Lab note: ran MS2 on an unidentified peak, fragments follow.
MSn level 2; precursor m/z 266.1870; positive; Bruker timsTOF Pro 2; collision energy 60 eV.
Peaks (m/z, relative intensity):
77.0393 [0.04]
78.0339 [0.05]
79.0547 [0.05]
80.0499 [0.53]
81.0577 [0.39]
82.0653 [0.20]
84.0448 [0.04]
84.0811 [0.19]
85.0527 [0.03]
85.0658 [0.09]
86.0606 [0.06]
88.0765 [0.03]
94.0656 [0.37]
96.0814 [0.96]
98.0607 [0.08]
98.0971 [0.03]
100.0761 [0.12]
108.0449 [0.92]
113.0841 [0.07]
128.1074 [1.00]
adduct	[M+H]+
neutral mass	265.1790
precursor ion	C14H24N3O2+
fragments	128.1074 C7H14NO+, 108.0449 C6H6NO+, 96.0814 C6H10N+, 81.0577 C5H7N+, 80.0499 C5H6N+
formula	C14H23N3O2
rdbe	5
groups	amide; methoxy; tertiary amine; pyrrolidine
smiles	C(=O)(c1[nH]ccc1C)N(C)CC1CC(OC)CN1C
